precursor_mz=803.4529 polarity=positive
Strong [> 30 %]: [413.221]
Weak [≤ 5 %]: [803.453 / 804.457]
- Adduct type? [2M+Na]+
- Anyone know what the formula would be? C22H31FN2O3
- Can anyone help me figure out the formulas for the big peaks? 413.221 C22H31FN2NaO3+
- Instrument: Bruker timsTOF Pro 2
- CE: 20 eV
- CCS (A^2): 267.8
